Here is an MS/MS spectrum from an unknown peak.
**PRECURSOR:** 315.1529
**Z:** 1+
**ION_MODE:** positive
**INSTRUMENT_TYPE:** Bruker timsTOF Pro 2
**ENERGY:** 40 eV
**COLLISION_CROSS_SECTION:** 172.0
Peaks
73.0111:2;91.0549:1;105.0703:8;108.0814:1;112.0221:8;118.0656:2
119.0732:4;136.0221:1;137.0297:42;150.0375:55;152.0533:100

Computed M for [M+H]+: 315.1529 - 1.0073 = 314.1456
Mass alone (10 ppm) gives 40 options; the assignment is C18H22N2OS, error +1.1 ppm, RDBE 9.
Top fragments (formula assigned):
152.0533 C8H10NS+, loss of C10H13NO
150.0375 C8H8NS+, loss of C10H15NO
137.0297 C7H7NS+, loss of C11H16NO
119.0732 C8H9N+, loss of C10H14NOS
112.0221 C5H6NS+, loss of C13H17NO
105.0703 C8H9+, loss of C10H14N2OS
Candidate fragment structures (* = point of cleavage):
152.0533 *C(c1ncc(C)s1)C1CC1
150.0375 *C(c1ncc(C)s1)C1CC1
137.0297 *c1cnc(C(*)C2CC2)s1
112.0221 *C(*)c1ncc(C)s1
Answer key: N-[cyclopropyl(5-methyl-1,3-thiazol-2-yl)methyl]-3-phenylbutanamide (C18H22N2OS); SMILES Cc1cnc(C(NC(=O)CC(C)c2ccccc2)C2CC2)s1
